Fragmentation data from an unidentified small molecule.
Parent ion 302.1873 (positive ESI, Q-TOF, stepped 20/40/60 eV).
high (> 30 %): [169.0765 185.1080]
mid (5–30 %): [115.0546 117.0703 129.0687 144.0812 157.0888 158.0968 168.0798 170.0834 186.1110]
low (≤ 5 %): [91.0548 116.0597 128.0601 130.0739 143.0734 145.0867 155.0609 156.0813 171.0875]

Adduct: [M+H]+
Fragments: 185.1080 C12H13N2+; 169.0765 C11H9N2+; 168.0798 C12H10N+; 158.0968 C11H12N+; 157.0888 C11H11N+; 144.0812 C10H10N+; 117.0703 C9H9+; 115.0546 C9H7+
Diagnostic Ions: 91.0548 = benzyl/tropylium
Formula: C17H23N3O2
Smiles: Cc1ccc(CNCC2(O)CCOC2)c(-c2cnn(C)c2)c1
